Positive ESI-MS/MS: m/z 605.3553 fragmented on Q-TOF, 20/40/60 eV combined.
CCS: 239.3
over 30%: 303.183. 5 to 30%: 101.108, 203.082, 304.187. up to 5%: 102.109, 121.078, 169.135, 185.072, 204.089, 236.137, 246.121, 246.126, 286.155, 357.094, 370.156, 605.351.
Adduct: [2M+H]+
Formula: C16H22N4O2
Fragments: 303.183 C16H23N4O2+; 246.126 C13H16N3O2+; 203.082 C11H11N2O2+; 101.108 C5H13N2+
Smiles: C(=O)(CCCc1ccc2[nH]c(=O)[nH]c2c1)N1CCNC(C)C1
Name: 5-[4-(3-methylpiperazin-1-yl)-4-oxobutyl]-2,3-dihydro-1H-1,3-benzodiazol-2-one
